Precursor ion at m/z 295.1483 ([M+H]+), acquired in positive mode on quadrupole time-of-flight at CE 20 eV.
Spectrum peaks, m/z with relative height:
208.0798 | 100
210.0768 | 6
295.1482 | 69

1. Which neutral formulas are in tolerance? C23H18 (+0.6 ppm), C13H16F2N6 (+1.9 ppm), C15H22N2O2S (+2.8 ppm), C12H21ClF2N4 (-4.3 ppm); 24 CHNOPSFCl formulas within 10 ppm
2. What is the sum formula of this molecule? C15H22N2O2S
3. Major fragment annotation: 208.0798 C11H14NOS+
4. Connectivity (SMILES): CC(CNC(=O)CSc1ccccc1)N1CCOCC1
5. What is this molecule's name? N-[2-(morpholin-4-yl)propyl]-2-(phenylsulfanyl)acetamide
